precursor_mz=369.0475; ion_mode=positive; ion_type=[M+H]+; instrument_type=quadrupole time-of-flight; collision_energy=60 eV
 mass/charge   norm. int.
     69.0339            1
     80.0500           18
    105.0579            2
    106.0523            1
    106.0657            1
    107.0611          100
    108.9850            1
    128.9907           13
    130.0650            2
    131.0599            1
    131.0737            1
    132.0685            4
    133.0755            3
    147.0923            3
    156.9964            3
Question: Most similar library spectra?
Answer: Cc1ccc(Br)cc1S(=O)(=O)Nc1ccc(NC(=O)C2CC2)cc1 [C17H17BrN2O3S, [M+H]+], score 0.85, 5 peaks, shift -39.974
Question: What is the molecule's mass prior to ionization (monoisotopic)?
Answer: 368.0398
Question: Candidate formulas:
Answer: C16H14ClFN2O3S (+1.2 ppm), C11H14FN2O9P (-5.1 ppm), C24H13ClS (-6.6 ppm); 182 CHNOPSFCl formulas within 10 ppm
Question: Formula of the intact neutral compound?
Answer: C16H14ClFN2O3S
Question: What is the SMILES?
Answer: O=C(Nc1ccc(NS(=O)(=O)c2ccc(F)c(Cl)c2)cc1)C1CC1
